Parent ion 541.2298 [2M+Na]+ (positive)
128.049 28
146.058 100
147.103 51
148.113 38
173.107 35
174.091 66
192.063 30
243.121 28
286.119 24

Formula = C15H17NO3
Smiles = C=C(C)CCOC(=O)C1CC(=O)Nc2ccccc21
Instrument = Bruker timsTOF Pro 2
Collision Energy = 60 eV
Ccs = 229.4
